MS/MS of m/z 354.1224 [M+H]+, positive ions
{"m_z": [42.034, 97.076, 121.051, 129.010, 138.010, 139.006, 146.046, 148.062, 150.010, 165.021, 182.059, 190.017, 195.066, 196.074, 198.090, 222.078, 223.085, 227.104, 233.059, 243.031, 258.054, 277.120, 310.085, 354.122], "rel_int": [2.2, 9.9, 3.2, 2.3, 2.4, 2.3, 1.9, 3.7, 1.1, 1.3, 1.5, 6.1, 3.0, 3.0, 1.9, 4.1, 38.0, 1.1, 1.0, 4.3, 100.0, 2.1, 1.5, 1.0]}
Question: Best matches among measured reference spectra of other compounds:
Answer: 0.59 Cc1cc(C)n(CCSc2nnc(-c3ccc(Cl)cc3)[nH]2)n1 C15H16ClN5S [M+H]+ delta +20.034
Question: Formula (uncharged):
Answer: C17H16ClN7
Question: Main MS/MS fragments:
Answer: 258.054 C12H9ClN5+; 243.031 C11H6ClN5+; 223.085 C12H9N5+; 222.078 C12H8N5+; 148.062 C6H6N5+; 97.076 C5H9N2+
Question: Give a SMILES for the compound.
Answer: Cc1cc(C)n(-c2nc(Nc3ccc(Cl)cc3)c3ncn(C)c3n2)n1
Question: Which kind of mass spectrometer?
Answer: Orbitrap ID-X
Question: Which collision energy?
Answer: 60% (normalized)
